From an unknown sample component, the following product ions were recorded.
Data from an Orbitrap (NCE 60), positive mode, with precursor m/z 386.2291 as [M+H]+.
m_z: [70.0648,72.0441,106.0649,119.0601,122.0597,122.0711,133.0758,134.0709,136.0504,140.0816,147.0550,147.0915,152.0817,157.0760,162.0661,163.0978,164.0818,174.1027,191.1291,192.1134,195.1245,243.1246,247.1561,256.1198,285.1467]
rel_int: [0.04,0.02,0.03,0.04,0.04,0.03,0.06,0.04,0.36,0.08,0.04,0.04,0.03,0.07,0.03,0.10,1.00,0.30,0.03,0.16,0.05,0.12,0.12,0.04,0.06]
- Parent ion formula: C19H28N7O2+
- Label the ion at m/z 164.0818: C8H10N3O+
- For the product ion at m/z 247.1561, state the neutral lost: C6H9N3O
- What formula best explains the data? C19H27N7O2
- Sum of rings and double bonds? 10
- Groups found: amide; aniline nitrogen; pyrrolidine; pyrimidine
- Candidate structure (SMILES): CCOc1ccnc(NC2CCN(c3nc(C(=O)N(C)C)nc(C)c3C)C2)n1
